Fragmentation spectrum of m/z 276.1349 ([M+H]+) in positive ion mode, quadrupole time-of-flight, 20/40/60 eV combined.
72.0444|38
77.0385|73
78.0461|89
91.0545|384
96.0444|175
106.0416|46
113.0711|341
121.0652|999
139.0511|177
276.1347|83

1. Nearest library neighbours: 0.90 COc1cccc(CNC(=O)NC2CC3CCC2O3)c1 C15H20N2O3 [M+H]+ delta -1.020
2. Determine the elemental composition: C14H17N3O3
3. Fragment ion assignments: 121.0652 C8H9O+, 113.0711 C5H9N2O+, 91.0545 C7H7+
4. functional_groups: methoxy; urea; benzene ring
5. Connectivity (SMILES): COc1cccc(CNC(=O)NCc2cc(C)no2)c1
6. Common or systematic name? 1-[(3-methoxyphenyl)methyl]-3-[(3-methyl-1,2-oxazol-5-yl)methyl]urea
